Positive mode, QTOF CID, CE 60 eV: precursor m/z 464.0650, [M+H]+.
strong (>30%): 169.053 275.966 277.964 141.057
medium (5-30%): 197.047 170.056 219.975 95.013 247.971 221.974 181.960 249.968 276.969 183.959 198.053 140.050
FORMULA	C20H22BrN3O3S
SMILES	CC(C)(C)NC(=O)C1CSCN1C(=O)c1ccc(Oc2cccc(Br)c2)nc1
NAME	3-[6-(3-bromophenoxy)pyridine-3-carbonyl]-N-tert-butyl-1,3-thiazolidine-4-carboxamide
